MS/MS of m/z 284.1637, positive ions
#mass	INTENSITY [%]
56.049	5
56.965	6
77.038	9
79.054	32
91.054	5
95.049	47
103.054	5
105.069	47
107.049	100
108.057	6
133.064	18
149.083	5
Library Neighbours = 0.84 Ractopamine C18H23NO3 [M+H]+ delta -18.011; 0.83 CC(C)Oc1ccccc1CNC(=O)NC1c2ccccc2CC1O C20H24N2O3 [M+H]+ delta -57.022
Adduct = [M+H-H2O]+
Candidate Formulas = C13H23F4NO2 (+1.6 ppm), C16H25F2NS (-2.0 ppm), C11H20FN7O2 (+2.4 ppm), C18H23NO3 (-2.7 ppm), C10H25ClFN5O2 (-3.6 ppm); 10 CHNOPSFCl formulas within 5 ppm
Formula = C18H23NO3
Precursor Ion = C18H22NO2+
Diagnostic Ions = 91.054 = benzyl/tropylium, 77.038 = phenyl
Class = Phenylpropanes
Groups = phenol, alcohol, secondary amine, benzene ring
Smiles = c1cc(O)ccc1C(O)C(C)NC(C)COc1ccccc1
Name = isoxsuprine
Instrument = Orbitrap ID-X
Collision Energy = NCE 60
